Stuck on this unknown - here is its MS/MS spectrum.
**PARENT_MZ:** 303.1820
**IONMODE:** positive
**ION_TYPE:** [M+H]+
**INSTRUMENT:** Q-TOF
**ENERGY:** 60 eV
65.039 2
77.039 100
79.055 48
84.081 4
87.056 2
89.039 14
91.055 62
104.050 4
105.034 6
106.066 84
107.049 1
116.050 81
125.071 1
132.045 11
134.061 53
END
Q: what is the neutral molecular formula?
C16H22N4O2
Predicted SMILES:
CNc1ccccc1C(=O)N1CCC(N2CCNC2=O)CC1
Chemical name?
1-{1-[2-(methylamino)benzoyl]piperidin-4-yl}imidazolidin-2-one
